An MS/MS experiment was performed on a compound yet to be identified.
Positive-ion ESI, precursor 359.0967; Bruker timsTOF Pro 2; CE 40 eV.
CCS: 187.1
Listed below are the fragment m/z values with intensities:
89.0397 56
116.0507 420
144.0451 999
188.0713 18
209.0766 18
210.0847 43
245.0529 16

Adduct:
[M+H]+
Composition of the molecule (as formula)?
C19H16ClFN2O2
Connectivity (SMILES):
N#CCc1cccc(C(=O)N2CCOC(c3ccc(F)c(Cl)c3)C2)c1
